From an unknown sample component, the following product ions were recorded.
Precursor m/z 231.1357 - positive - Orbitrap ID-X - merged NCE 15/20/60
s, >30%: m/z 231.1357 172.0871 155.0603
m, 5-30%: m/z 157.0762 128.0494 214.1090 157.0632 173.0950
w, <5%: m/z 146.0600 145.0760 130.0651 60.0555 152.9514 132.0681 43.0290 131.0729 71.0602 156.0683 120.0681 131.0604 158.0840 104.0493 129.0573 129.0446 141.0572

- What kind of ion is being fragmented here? [M+H]+
- Formula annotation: C11H14N6
- What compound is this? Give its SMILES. N=C(N)c1cccc2c1CCC2=NN=C(N)N
- Putative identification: Sardomozide
